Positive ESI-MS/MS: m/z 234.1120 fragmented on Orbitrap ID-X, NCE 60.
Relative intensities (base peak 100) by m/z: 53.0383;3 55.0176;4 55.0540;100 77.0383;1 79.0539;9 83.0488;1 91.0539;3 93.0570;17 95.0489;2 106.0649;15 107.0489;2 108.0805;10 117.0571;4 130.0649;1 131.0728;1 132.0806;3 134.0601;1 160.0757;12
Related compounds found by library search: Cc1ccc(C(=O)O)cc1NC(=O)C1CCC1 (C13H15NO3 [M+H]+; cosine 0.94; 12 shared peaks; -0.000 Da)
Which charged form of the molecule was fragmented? [M+H]+
Which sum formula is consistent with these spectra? C13H15NO3
MS2 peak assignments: 106.0649 C7H8N+; 93.0570 C6H7N+; 55.0540 C4H7+
Candidate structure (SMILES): Cc1ccc(NC(=O)C2CCC2)cc1C(=O)O
